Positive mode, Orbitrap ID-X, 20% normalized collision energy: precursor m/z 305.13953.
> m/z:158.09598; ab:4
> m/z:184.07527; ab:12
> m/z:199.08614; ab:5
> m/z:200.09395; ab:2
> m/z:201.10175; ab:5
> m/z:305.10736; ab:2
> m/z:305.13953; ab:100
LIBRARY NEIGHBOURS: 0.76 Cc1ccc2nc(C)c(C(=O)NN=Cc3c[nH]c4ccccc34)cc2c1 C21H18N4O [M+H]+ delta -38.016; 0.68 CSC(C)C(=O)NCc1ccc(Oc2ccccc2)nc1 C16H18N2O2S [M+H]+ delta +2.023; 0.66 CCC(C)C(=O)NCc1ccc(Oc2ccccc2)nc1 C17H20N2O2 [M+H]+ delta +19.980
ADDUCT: [M+H]+
NEUTRAL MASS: 304.1324
FORMULA: C18H16N4O
FRAGMENTS: 201.10175 C12H13N2O+; 199.08614 C12H11N2O+; 184.07527 C12H10NO+
SMILES: Cc1ccc2nc(C)c(C(=O)NN=Cc3cccnc3)cc2c1
